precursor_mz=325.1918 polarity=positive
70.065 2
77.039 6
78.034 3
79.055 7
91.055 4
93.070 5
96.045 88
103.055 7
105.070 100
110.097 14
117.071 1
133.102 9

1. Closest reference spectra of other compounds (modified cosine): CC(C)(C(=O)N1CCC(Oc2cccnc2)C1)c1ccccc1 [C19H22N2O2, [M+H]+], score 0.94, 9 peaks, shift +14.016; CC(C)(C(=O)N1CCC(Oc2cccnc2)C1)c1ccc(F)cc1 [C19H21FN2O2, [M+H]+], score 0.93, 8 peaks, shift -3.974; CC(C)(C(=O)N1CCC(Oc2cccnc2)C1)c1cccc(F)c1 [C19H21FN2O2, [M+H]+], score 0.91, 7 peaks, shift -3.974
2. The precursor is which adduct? [M+H]+
3. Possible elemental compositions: C12H26ClFN6O (+1.4 ppm), C20H24N2O2 (+2.3 ppm), C14H26F2N2O4 (-4.8 ppm), C13H29N2O5P (+9.6 ppm); 27 CHNOPSFCl formulas within 10 ppm
4. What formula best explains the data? C20H24N2O2
5. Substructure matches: amide; benzene ring; pyridine; pyrrolidine
6. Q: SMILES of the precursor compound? Cc1ccccc1C(C)(C)C(=O)N1CCC(Oc2cccnc2)C1
7. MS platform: Bruker timsTOF Pro 2
8. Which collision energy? 60 eV
9. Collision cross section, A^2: 177.9
